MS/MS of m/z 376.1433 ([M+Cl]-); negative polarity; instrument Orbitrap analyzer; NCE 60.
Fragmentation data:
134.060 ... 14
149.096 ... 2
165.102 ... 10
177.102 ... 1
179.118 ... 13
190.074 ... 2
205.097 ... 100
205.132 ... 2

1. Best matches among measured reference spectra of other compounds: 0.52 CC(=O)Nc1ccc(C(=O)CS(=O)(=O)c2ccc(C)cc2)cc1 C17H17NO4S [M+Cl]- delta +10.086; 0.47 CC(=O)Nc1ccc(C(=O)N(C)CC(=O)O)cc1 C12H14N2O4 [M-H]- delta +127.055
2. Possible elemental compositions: C19H23N3O3 (-0.1 ppm), C12H23N9OS (-2.1 ppm), C13H24N7O2P (+2.9 ppm); 20 CHNOPSFCl formulas within 5 ppm
3. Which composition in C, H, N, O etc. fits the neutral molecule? C19H23N3O3
4. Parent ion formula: C19H23ClN3O3-
5. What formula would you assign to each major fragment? 205.097 C11H13N2O2-, 179.118 C10H15N2O-
6. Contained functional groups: amide, ketone, benzene ring, pyrimidine
7. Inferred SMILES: CC(=O)c1cccc(NC(=O)Cn2c(C)nc(C(C)(C)C)cc2=O)c1
